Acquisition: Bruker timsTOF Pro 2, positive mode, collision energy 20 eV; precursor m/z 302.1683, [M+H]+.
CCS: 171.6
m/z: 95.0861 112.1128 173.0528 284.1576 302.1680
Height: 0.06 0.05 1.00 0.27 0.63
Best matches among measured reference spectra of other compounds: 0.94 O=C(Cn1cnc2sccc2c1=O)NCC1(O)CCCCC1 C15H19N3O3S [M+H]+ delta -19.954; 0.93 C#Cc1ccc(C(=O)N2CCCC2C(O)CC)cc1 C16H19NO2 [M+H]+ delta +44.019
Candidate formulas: C7H21F2N9S (+0.5 ppm), C14H21F2N3O2 (+2.8 ppm), C19H24ClN (+4.3 ppm), C14H24FN3OS (-4.6 ppm); 20 CHNOPSFCl formulas within 10 ppm
Suggest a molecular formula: C14H21F2N3O2
Which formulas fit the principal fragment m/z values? 284.1576 C14H20F2N3O+; 173.0528 C7H7F2N2O+; 112.1128 C7H14N+; 95.0861 C7H11+
What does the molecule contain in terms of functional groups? amide; pyrazole
Resolved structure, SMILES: Cc1nn(CC(F)F)cc1C(=O)NCC1CCC(C)(C)O1
What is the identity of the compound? 1-(2,2-difluoroethyl)-N-[(5,5-dimethyloxolan-2-yl)methyl]-3-methyl-1H-pyrazole-4-carboxamide
